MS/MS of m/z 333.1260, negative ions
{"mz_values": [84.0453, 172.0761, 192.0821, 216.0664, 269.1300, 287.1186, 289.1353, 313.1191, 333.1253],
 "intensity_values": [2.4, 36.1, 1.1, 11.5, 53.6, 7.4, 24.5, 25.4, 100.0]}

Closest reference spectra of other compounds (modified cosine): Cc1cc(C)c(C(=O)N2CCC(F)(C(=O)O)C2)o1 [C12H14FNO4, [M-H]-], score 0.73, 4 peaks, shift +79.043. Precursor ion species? [M-H]-. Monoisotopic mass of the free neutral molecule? 334.1329. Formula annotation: C17H19FN2O4. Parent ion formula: C17H18FN2O4-. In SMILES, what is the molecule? O=C(O)c1ccc(NC(=O)C2CCCN(C(=O)C3CC3)C2)c(F)c1. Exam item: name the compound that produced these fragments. 4-(1-cyclopropanecarbonylpiperidine-3-amido)-3-fluorobenzoic acid. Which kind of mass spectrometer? Bruker timsTOF Pro 2. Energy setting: 20 eV. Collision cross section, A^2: 269.1.
